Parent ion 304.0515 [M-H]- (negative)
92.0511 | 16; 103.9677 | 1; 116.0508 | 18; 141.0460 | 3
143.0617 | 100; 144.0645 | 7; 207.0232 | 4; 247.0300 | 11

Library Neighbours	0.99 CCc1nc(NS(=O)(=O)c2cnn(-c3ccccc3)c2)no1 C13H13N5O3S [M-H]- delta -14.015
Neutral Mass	305.0583
Candidate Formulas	C12H17ClNO4P (+1.3 ppm), C6H17Cl2N7OS (-1.5 ppm), C12H11N5O3S (+1.7 ppm); 61 CHNOPSFCl formulas within 10 ppm
Formula	C12H11N5O3S
Groups	sulfonamide; benzene ring; pyrazole
Smiles	Cc1nc(NS(=O)(=O)c2cnn(-c3ccccc3)c2)no1
Instrument	Bruker timsTOF Pro 2
Collision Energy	40 eV
Ccs	171.3
